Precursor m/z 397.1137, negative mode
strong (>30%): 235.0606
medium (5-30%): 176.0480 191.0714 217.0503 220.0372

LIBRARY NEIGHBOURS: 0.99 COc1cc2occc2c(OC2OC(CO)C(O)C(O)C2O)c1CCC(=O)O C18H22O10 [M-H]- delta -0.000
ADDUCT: [M-H]-
FORMULA: C18H22O10
FRAGMENTS: 235.0606 C12H11O5-; 220.0372 C11H8O5-; 217.0503 C12H9O4-; 191.0714 C11H11O3-; 176.0480 C10H8O3-
RDBE: 8
CLASS: Carbohydrates and carbohydrate conjugates
NAME: Cnidioside B
SMILES: COc1c(OC2OC(CO)C(O)C(O)C2O)c(CCC(=O)O)cc2ccoc12
INSTRUMENT: Orbitrap ID-X
COLLISION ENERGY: NCE 30%
